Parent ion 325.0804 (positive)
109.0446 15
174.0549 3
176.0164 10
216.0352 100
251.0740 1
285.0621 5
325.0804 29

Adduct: [M+H]+
Candidate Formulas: C18H13FN2OS (-0.4 ppm), C10H15ClF2N6S (-1.3 ppm), C13H16F3O4P (-2.2 ppm), C14H22Cl2O2S (+4.2 ppm); 45 CHNOPSFCl formulas within 5 ppm
Formula: C18H13FN2OS
Diagnostic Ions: 109.0446 = fluorobenzyl
Smiles: N#CCSc1nccc2c(OCc3ccc(F)cc3)cccc12
Instrument: Orbitrap ID-X
Collision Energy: 30% (normalized)
